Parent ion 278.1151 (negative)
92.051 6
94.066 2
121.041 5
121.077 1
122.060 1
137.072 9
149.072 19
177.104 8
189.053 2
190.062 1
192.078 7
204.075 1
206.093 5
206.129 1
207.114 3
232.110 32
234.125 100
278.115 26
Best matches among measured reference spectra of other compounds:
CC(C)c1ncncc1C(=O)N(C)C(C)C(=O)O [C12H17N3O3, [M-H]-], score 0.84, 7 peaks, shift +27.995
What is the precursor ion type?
[M-H]-
What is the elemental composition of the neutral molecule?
C13H17N3O4
What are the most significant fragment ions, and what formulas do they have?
234.125 C12H16N3O2-; 232.110 C12H14N3O2-; 192.078 C9H10N3O2-; 149.072 C8H9N2O-; 137.072 C7H9N2O-
Which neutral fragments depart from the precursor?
CO2 (carbon dioxide) to 234.125, CH2O2 (formic acid (or H2O + CO)) to 232.110
Structure, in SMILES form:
CCCn1nc(C(=O)N2CCCC2C(=O)O)ccc1=O
Which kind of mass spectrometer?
Bruker timsTOF Pro 2
Energy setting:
stepped 20/40/60 eV
CCS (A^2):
165.2
